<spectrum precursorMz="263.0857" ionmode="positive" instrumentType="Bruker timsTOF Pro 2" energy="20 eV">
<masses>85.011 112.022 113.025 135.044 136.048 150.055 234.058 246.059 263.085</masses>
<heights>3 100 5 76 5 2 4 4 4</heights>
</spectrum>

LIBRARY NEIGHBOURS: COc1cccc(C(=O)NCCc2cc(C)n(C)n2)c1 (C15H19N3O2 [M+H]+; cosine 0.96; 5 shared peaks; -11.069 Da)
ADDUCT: [M+H]+
FORMULA: C13H14N2O2S
FRAGMENTS: 246.059 C13H12NO2S+, 234.058 C12H12NO2S+, 135.044 C8H7O2+, 112.022 C5H6NS+
SMILES: Cc1ncsc1CNCc1cccc2c1OCO2
